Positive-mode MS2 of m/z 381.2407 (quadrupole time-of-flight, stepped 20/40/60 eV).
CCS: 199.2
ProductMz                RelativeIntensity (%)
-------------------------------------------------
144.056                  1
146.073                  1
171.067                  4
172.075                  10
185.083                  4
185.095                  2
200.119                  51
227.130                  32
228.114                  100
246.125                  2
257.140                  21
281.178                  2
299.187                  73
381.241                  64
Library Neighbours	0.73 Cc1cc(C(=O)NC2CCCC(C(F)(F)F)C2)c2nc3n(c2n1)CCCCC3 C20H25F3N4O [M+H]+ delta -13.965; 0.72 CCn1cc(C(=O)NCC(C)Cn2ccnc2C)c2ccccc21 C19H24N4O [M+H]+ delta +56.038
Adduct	[M+H]+
Neutral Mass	380.2325
Formula	C21H28N6O
Fragments	299.187 C17H23N4O+, 257.140 C14H17N4O+, 228.114 C13H14N3O+, 227.130 C13H15N4+, 200.119 C12H14N3+
Smiles	Cc1cc(C(=O)NCC(C)Cn2ccnc2C)c2nc3n(c2n1)CCCCC3
